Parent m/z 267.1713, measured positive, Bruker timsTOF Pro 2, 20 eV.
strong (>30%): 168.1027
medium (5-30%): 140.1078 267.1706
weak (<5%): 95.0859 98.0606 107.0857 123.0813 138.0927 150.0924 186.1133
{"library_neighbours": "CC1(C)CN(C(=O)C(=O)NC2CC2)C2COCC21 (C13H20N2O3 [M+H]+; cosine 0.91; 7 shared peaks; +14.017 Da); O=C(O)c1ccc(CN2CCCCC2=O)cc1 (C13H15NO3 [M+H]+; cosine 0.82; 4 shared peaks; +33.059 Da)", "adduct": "[M+H]+", "neutral_mass": "266.1630", "formula": "C14H22N2O3", "precursor_ion": "C14H23N2O3+", "fragments": "168.1027 C9H14NO2+; 140.1078 C8H14NO+; 98.0606 C5H8NO+", "smiles": "O=C(NC1C2COCC21)N1CCC(C2CCOC2)C1"}
